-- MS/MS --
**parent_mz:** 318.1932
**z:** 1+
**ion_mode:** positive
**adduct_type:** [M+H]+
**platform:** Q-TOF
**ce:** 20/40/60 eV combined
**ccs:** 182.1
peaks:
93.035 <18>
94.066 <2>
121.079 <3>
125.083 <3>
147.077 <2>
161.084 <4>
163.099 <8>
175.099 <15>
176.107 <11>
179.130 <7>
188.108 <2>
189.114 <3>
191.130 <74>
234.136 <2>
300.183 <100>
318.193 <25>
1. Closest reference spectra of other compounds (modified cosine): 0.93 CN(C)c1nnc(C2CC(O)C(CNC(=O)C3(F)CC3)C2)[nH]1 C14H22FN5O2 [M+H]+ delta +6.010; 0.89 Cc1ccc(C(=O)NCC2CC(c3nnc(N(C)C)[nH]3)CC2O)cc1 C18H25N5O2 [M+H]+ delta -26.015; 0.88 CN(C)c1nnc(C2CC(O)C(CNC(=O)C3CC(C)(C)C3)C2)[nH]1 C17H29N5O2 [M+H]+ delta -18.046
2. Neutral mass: 317.1852
3. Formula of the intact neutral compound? C16H23N5O2
4. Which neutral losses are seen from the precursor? H2O (water) to 300.183
5. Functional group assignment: amide; alcohol; alkyne
6. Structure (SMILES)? CN(C)c1nnc(C2CC(O)C(CNC(=O)C#CC3CC3)C2)[nH]1
